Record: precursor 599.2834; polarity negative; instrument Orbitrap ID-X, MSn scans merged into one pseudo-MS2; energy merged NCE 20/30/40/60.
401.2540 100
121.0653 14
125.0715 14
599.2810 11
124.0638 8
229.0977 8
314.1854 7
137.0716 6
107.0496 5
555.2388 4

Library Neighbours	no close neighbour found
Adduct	[M+Cl]-
Neutral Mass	564.3159
Formula	C28H44N4O8
Fragments	137.0716 C7H9N2O-, 125.0715 C6H9N2O-, 121.0653 C8H9O-, 107.0496 C7H7O-
Groups	amide; alcohol; secondary amine; glycoside; benzene ring; pyrazole
Smiles	Cc1cc(OCCCNCC(C)(C)C(N)=O)ccc1Cc1c(OC2OC(CO)C(O)C(O)C2O)n[nH]c1C(C)C
Name	Mizagliflozin
